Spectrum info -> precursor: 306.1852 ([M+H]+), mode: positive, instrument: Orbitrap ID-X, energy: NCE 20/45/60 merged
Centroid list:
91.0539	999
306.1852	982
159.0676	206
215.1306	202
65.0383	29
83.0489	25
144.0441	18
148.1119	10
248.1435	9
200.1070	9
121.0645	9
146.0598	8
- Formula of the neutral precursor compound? C21H23NO
- Groups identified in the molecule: ketone; aniline nitrogen; benzene ring
- Translate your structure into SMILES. CC1(C)CC(=O)C=C(N(Cc2ccccc2)c2ccccc2)C1
